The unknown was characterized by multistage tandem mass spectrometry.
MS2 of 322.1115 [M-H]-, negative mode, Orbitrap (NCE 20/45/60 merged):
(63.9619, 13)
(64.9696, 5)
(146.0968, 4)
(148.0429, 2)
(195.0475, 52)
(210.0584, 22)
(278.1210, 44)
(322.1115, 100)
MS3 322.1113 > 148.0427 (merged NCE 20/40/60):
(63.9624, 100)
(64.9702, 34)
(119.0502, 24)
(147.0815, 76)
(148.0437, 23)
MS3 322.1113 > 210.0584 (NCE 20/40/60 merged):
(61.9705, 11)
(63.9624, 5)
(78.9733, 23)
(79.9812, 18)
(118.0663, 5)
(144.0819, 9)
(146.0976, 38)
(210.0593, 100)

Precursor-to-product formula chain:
C16H20NO4S- -(C11H10O2)-> C5H10NO2S-
C16H20NO4S- -(C6H8O2)-> C10H12NO2S-
Question: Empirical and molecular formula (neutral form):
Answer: C16H21NO4S
Question: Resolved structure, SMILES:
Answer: c1c(S(=O)(=O)N2CCC(C(=O)O)CC2)ccc2c1CCCC2
